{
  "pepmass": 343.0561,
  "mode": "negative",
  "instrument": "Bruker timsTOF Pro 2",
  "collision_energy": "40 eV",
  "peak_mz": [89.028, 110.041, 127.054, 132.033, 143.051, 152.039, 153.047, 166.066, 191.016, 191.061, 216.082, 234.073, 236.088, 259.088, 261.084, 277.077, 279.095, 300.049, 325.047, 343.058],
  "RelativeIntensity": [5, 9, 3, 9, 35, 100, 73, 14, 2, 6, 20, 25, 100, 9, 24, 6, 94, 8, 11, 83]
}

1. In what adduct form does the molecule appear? [M-H]-
2. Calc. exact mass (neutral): 344.0631
3. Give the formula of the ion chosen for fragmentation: C17H12FN2O3S-
4. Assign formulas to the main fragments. 325.047 C17H10FN2O2S-; 300.049 C16H11FNO2S-; 153.047 C7H6FN2O-; 132.033 C7H4N2O-; 110.041 C6H5FN-
5. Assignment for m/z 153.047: C7H6FN2O-
6. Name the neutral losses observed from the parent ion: H2O (water) to 325.047; CHNO (isocyanic acid) to 300.049
7. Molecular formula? C17H13FN2O3S
8. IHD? 12
9. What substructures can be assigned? amide; aniline nitrogen; sulfonamide; benzene ring; aryl fluoride
10. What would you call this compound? 2-fluoro-4-(naphthalene-1-sulfonamido)benzamide
11. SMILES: NC(=O)c1ccc(NS(=O)(=O)c2cccc3ccccc23)cc1F
